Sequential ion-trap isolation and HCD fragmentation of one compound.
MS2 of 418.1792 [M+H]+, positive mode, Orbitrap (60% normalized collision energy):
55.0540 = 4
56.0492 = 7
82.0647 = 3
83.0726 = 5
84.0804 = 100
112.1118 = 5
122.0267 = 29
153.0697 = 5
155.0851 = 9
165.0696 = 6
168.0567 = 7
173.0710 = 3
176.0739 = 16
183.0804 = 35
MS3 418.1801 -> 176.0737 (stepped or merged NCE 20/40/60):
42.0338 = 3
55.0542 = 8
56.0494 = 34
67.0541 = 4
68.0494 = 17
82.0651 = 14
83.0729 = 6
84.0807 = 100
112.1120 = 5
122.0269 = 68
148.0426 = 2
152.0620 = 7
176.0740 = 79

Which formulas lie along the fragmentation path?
C21H28N3O4S+ -(C14H14N2O2)-> C7H14NO2S+
1. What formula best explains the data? C21H27N3O4S
2. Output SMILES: CCS(=O)(=O)N1CCC(NC(=O)NCc2cccc(Oc3ccccc3)c2)CC1
